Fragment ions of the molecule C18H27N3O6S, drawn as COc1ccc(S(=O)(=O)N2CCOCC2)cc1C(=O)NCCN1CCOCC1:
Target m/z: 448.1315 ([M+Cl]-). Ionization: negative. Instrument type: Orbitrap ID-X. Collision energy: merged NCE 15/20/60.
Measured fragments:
>30% | 398.1388 [C17H24N3O6S-]	248.1157
5-30% | 251.1026	124.0160
